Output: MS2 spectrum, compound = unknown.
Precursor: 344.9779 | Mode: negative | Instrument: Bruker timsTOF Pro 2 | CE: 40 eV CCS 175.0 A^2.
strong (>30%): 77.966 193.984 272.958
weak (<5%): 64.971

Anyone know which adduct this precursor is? [M-H]-. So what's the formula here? C12H11ClN2O4S2. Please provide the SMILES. CC(NS(=O)(=O)c1csc(-c2ccc(Cl)cc2)n1)C(=O)O.
